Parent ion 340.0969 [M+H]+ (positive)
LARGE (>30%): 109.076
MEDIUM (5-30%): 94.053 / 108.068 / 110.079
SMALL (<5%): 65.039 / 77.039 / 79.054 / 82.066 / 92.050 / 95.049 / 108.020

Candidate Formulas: C15H13N7OS (-1.8 ppm), C9H16Cl2FN9 (+1.9 ppm), C14H17N3O5S (+2.2 ppm), C12H20ClFN3O3P (-5.5 ppm), C14H17F4NO2S (-5.9 ppm); 85 CHNOPSFCl formulas within 10 ppm
Formula: C14H17N3O5S
Fragments: 109.076 C6H9N2+, 108.068 C6H8N2+, 94.053 C5H6N2+
Diagnostic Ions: 77.039 = phenyl
Smiles: CCc1cc(CNS(=O)(=O)c2ccc(OC)c(C(=O)O)c2)[nH]n1
Name: 5-{[(3-ethyl-1H-pyrazol-5-yl)methyl]sulfamoyl}-2-methoxybenzoic acid
Instrument: Bruker timsTOF Pro 2
Collision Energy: 60 eV
Ccs: 173.4
